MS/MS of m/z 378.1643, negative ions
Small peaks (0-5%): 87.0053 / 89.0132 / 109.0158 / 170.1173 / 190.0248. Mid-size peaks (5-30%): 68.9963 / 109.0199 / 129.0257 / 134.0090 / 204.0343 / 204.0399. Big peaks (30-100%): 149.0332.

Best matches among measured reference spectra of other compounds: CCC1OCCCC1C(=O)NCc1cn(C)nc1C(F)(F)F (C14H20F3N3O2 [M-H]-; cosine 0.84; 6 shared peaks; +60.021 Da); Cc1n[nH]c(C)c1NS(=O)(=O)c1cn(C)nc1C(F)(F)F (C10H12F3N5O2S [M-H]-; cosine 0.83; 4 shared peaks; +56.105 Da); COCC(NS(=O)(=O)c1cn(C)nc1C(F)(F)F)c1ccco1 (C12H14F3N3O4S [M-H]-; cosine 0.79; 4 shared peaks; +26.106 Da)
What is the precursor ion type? [M+HCOO]-
neutral_monoisotopic_mass: 333.1664
Neutral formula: C15H22F3N3O2
Annotate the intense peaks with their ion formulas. 204.0399 C7H5F3N3O-, 149.0332 C5H4F3N2-, 129.0257 C5H3F2N2-, 109.0199 C5H2FN2-, 89.0132 C5HN2-, 68.9963 CF3-
Propose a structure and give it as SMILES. CC(C)C1OCCCC1C(=O)NCc1cn(C)nc1C(F)(F)F
Compound: N-{[1-methyl-3-(trifluoromethyl)-1H-pyrazol-4-yl]methyl}-2-(propan-2-yl)oxane-3-carboxamide
Instrument: Bruker timsTOF Pro 2
Which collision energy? 60 eV
CCS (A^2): 187.1
